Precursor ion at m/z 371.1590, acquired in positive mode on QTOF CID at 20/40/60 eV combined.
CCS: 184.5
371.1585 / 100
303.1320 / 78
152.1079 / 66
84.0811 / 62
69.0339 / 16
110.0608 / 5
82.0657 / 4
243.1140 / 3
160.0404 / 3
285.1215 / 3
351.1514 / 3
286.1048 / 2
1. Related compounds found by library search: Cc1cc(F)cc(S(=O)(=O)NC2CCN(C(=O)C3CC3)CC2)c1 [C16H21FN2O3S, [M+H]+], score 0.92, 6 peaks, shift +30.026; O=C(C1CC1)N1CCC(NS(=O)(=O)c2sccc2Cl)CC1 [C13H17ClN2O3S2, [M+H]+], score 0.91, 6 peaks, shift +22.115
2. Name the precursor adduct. [M+H]+
3. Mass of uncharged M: 370.1504
4. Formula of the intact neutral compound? C18H21F3N2O3
5. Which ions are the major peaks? 303.1320 C14H18F3N2O2+, 285.1215 C14H16F3N2O+, 84.0811 C5H10N+, 82.0657 C5H8N+, 69.0339 C4H5O+
6. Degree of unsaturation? 8
7. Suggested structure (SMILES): O=C(COc1ccccc1C(F)(F)F)NC1CCN(C(=O)C2CC2)CC1
